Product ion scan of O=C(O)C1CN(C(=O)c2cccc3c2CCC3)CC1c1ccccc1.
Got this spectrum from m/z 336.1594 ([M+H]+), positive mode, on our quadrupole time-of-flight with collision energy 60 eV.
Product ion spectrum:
mz,intensity
91.055,36
115.055,100
117.070,86
127.055,14
128.060,7
129.069,7
145.066,26
Collision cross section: 180.7
